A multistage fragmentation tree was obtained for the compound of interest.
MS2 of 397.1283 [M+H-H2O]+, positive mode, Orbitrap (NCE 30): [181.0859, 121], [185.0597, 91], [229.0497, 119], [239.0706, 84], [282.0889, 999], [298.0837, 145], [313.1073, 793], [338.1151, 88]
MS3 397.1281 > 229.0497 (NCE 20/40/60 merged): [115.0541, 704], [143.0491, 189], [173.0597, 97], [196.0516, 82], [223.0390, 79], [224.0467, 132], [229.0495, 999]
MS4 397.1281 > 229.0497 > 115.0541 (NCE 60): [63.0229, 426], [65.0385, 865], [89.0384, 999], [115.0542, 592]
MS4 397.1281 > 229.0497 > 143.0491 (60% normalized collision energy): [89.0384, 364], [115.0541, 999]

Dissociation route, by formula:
C22H21O7+ -(C9H12O3)-> C13H9O4+ -(C4H2O4)-> C9H7+
C22H21O7+ -(C9H12O3)-> C13H9O4+ -(C3H2O3)-> C10H7O+
What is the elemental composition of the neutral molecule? C22H22O8. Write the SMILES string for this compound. COc1cc(C2c3cc4c(cc3C(O)C3COC(=O)C23)OCO4)cc(OC)c1OC.
